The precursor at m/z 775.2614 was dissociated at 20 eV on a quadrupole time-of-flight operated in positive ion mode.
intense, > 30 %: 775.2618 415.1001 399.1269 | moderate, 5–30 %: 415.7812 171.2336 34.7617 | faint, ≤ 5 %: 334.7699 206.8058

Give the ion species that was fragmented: [2M+Na]+. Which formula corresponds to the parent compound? C21H20N4OS.
